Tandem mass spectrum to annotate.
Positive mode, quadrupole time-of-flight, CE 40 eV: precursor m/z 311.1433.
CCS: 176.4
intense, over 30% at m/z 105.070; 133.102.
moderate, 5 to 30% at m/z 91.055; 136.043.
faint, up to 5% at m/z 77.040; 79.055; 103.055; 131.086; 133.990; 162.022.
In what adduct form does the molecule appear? [M+H]+
Which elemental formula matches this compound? C15H22N2O3S
Annotated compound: N-[1-(4-ethylphenyl)ethyl]-1,1-dioxo-1lambda6-thiomorpholine-4-carboxamide
Resolved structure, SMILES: CCc1ccc(C(C)NC(=O)N2CCS(=O)(=O)CC2)cc1
